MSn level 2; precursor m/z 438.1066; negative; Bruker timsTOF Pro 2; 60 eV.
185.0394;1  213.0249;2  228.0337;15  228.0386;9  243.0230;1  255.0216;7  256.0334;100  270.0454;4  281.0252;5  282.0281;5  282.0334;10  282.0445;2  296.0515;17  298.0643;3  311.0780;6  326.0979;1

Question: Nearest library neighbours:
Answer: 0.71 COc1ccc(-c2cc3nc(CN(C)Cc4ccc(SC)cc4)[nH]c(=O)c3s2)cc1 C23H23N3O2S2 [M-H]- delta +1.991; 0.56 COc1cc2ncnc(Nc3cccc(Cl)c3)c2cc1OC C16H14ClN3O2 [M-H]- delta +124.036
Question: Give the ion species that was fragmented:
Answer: [M-H]-
Question: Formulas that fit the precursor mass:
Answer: C21H21N5O2S2 (+0.5 ppm), C17H17F3N7O2P (+1.2 ppm), C15H27Cl2N7S2 (-1.7 ppm); 251 CHNOPSFCl formulas within 10 ppm
Question: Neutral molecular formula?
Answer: C21H21N5O2S2
Question: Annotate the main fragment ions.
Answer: 296.0515 C15H10N3O2S-; 282.0334 C14H8N3O2S-
Question: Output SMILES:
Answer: s1c(-c2ccc(OC)cc2)cc2nc(CN3CCN(c4nccs4)CC3)[nH]c(=O)c12
